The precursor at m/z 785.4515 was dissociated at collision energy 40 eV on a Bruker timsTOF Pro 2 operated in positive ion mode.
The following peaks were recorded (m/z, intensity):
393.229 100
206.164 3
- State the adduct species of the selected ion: [2M+H]+
- MolecularFormula: C23H28N4O2
- Formula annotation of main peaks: 393.229 C23H29N4O2+
- Resolved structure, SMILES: COc1cccc2[nH]cc(CC(=O)Nc3cc(C)cc(N4CCN(C)CC4)c3)c12
